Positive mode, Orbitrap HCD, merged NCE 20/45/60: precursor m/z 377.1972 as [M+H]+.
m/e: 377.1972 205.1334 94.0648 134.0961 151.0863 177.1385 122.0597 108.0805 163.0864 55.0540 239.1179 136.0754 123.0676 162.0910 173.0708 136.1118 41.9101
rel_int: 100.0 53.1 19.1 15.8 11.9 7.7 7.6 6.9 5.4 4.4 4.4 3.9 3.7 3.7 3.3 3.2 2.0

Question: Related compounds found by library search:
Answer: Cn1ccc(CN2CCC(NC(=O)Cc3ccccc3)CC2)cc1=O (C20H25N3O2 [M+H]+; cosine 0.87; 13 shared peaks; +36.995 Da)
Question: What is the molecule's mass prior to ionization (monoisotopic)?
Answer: 376.1899
Question: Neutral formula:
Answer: C22H24N4O2
Question: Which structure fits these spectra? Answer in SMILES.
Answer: Cn1ccc(CN2CCC(n3nc(-c4ccccc4)ccc3=O)CC2)cc1=O
